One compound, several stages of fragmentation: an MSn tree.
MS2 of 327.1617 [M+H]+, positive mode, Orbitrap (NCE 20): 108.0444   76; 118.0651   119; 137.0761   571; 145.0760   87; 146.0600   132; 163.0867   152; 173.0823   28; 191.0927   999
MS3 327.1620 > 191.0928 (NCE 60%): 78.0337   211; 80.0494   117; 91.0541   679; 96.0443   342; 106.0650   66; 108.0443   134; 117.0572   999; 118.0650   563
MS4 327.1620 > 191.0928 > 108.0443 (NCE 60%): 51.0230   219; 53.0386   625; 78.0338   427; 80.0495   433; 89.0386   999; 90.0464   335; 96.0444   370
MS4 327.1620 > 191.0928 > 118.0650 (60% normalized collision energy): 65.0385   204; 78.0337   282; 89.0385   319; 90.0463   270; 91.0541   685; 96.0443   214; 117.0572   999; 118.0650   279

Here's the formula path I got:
C18H20FN4O+ -(C9H9F)-> C9H11N4O+ -(C3H5N3)-> C6H6NO+
1. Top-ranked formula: C18H19FN4O
2. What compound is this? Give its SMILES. Cc1cc(F)ccc1C(C)n1cc(CC(O)c2ccccn2)nn1
